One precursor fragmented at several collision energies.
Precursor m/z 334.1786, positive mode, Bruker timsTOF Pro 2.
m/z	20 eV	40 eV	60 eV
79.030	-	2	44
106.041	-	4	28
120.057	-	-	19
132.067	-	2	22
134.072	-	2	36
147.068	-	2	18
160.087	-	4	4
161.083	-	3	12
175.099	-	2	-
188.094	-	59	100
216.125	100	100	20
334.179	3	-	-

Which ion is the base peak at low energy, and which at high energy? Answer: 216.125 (C11H14N5+) and 188.094 (C9H10N5+), respectively.
Question: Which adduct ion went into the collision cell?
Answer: [M+H]+
Question: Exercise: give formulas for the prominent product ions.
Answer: 216.125 C11H14N5+, 188.094 C9H10N5+, 161.083 C8H9N4+, 147.068 C7H7N4+, 134.072 C7H8N3+, 132.067 C8H8N2+, 120.057 C6H6N3+, 106.041 C5H4N3+
Question: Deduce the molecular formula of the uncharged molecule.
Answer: C18H19N7
Question: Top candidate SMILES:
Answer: Cc1ccn(-c2ccc(NCCCn3cnc4ccccc43)nn2)n1
